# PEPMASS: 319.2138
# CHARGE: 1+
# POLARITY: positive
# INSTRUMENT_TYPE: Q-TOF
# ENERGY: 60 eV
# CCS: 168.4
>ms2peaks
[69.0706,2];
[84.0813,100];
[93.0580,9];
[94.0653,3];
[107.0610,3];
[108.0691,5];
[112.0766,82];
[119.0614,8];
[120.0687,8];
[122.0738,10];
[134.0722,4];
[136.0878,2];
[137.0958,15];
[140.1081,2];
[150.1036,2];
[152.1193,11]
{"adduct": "[M+H]+", "fragments": "152.1193 C8H14N3+; 112.0766 C6H10NO+; 84.0813 C5H10N+", "diagnostic_ions": "84.0813 = tetrahydropyridinium (piperidine type)", "formula": "C17H26N4O2", "groups": "amide, aniline nitrogen, pyridine, piperidine", "smiles": "CCC(=O)N1CCCC(C(=O)N(C)c2cccnc2N(C)C)C1"}
